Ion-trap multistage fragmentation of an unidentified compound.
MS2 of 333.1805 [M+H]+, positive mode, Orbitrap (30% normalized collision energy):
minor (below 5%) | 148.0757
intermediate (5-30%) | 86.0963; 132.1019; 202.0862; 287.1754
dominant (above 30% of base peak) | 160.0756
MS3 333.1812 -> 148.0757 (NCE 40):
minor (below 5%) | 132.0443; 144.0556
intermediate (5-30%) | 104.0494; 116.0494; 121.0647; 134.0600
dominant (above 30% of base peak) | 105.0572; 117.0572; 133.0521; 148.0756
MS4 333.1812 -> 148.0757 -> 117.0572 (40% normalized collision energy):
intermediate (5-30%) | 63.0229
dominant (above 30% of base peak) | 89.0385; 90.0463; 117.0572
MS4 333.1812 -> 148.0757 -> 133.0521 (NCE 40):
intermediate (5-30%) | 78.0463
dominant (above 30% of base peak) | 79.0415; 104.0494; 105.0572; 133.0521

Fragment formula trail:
C18H25N2O4+ -(C9H15NO3)-> C9H10NO+ -(CH3O)-> C8H7N+
C18H25N2O4+ -(C9H15NO3)-> C9H10NO+ -(CH3)-> C8H7NO+
Write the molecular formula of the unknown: C18H24N2O4. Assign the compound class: Organic acids and derivatives > Carboxylic acids and derivatives > Amino acids, peptides, and analogues. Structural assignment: COc1cccc2ccn(CCC(=O)NC(CC(C)C)C(=O)O)c12.
